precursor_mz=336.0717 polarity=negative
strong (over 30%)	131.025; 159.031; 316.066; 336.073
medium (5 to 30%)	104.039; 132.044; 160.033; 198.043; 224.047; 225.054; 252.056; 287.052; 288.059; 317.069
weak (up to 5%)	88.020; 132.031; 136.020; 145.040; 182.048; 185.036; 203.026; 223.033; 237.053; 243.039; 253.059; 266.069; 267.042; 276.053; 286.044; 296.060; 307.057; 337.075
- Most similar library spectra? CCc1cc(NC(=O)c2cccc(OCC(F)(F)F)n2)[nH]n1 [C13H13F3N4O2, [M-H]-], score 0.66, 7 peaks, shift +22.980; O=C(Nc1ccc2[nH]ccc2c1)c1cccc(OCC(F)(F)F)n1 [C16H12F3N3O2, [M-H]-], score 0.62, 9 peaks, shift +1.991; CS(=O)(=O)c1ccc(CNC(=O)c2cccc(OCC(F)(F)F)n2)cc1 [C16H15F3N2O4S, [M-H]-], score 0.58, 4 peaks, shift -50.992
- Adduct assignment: [M-H]-
- Enter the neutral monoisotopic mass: 337.0787
- Which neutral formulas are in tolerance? C14H10F3N5O2 (+0.9 ppm), C10H15F4NO7 (+1.5 ppm), C11H11F4N5O3 (-2.4 ppm), C9H17ClN7O3P (-8.7 ppm); 84 CHNOPSFCl formulas within 10 ppm
- What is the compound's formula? C14H10F3N5O2
- Major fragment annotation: 316.066 C14H8F2N5O2-; 296.060 C14H7FN5O2-; 266.069 C13H8N5O2-; 159.031 C7H3N4O-; 136.020 C7H3FNO-; 131.025 C7H3N2O-; 88.020 C6H2N-
- Groups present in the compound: amide; benzene ring; pyridine; trifluoromethyl
- Inferred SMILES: O=C(Nc1ccc2[nH]nnc2c1)c1cccc(OCC(F)(F)F)n1
- Name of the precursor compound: N-(1H-1,2,3-benzotriazol-5-yl)-6-(2,2,2-trifluoroethoxy)pyridine-2-carboxamide
- Instrument: Bruker timsTOF Pro 2
- Energy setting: 40 eV
- Collision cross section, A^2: 180.1
